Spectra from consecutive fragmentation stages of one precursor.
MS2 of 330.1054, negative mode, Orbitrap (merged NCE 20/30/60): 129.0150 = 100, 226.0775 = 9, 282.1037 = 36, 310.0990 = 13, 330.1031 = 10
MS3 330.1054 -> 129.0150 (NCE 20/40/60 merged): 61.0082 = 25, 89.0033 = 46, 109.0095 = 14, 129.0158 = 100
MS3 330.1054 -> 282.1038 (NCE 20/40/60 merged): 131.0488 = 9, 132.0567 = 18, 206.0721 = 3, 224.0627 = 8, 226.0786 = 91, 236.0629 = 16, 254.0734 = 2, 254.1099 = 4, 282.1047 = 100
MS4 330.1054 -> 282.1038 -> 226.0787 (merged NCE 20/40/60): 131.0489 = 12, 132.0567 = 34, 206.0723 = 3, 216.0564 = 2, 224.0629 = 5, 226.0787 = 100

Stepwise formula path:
C17H14F2N3O2- -(CHFO)-> C16H13FN3O-
Which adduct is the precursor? [M-H]-. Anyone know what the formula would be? C17H15F2N3O2. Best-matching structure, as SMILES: CCn1c(NC(=O)COc2ccc(F)cc2F)nc2ccccc21.
